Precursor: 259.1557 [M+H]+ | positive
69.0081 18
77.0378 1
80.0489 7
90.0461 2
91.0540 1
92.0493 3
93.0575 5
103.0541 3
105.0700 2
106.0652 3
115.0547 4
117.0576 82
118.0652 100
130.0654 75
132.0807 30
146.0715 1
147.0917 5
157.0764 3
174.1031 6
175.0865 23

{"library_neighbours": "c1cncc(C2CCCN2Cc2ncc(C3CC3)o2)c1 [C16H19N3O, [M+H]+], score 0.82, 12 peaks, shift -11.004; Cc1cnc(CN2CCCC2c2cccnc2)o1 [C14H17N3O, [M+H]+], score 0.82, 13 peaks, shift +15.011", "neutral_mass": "258.1481", "formula": "C14H18N4O", "name": "3-{1-[3-(propan-2-yl)-1,2,4-oxadiazol-5-yl]pyrrolidin-2-yl}pyridine", "smiles": "C1CCC(c2cccnc2)N1c1nc(C(C)C)no1", "instrument": "Bruker timsTOF Pro 2", "collision_energy": "40 eV", "ccs": "165.9"}
